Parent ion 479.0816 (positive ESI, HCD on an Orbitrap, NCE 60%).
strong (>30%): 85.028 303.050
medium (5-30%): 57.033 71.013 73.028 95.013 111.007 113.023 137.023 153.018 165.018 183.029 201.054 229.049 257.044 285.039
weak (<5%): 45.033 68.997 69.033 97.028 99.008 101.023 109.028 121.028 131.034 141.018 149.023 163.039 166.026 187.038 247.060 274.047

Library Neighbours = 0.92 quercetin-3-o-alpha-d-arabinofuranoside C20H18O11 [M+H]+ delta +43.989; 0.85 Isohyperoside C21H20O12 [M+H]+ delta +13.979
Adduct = [M+H]+
Formula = C21H18O13
Fragments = 303.050 C15H11O7+, 153.018 C7H5O4+, 85.028 C4H5O2+
Neutral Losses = C6H8O6 (an anhydro-hexuronic acid) to 303.050
Class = Flavonoids / Flavonoid glycosides
Np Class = Shikimates and Phenylpropanoids / Flavonoids
Name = quercetin 3-O-glucuronide
Smiles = O=C(O)C1OC(Oc2c(-c3ccc(O)c(O)c3)oc3cc(O)cc(O)c3c2=O)C(O)C(O)C1O
Reported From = Vitis vinifera, Betula pendula and others
